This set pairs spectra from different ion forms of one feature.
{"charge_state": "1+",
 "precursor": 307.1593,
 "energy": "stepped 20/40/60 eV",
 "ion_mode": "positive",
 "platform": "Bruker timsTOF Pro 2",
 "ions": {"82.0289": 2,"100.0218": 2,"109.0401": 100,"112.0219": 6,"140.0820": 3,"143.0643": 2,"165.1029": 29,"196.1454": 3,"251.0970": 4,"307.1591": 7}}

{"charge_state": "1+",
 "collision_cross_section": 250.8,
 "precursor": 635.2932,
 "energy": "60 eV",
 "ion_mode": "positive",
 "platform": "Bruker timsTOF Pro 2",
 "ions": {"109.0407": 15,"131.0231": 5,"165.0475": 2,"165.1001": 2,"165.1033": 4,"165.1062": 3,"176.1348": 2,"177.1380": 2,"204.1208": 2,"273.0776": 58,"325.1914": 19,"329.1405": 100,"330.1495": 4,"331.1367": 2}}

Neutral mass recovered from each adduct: 306.1520 from 307.1593 as [M+H]+, 306.1520 from 635.2932 as [2M+Na]+.
What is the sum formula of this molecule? C15H22N4OS. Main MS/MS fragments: from the [2M+Na]+ precursor, 329.1405 C15H22N4NaOS+, 273.0776 C11H14N4NaOS+, 165.1033 C9H13N2O+, 131.0231 C7H3N2O+, 109.0407 C5H5N2O+. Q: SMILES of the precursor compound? Cc1c(C(=O)N(C)CCc2nccs2)cnn1C(C)(C)C.
